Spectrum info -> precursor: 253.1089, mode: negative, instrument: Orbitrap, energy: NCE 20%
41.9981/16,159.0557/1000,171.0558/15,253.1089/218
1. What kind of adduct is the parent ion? [M-H]-
2. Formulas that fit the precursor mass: C14H14N4O (-2.3 ppm), C9H14F4N4 (+2.8 ppm), C13H18O5 (+3.0 ppm), C7H11FN10 (+3.8 ppm), C11H23FOS2 (-5.0 ppm); 9 CHNOPSFCl formulas within 5 ppm
3. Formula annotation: C14H14N4O
4. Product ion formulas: 159.0557 C9H7N2O-
5. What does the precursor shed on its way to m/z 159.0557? C5H6N2
6. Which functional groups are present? amide, benzene ring, indole, pyrazole
7. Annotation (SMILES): Cc1cc(CNC(=O)c2cc3ccccc3[nH]2)n[nH]1
